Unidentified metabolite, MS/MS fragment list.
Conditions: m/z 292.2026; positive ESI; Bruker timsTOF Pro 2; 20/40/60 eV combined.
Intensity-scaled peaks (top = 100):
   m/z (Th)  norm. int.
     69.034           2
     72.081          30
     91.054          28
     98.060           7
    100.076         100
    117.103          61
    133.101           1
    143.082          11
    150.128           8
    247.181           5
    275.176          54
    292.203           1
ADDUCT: [M+H]+
NEUTRAL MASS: 291.1947
FRAGMENTS: 275.176 C16H23N2O2+, 150.128 C10H16N+, 143.082 C6H11N2O2+, 117.103 C5H13N2O+, 100.076 C5H10NO+, 98.060 C5H8NO+, 91.054 C7H7+, 72.081 C4H10N+
NEUTRAL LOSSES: H3N (ammonia) to 275.176
FORMULA: C16H25N3O2
RDBE: 6
SMILES: C(C)(CCc1ccccc1)NC(=O)NCC(C)(C)C(N)=O
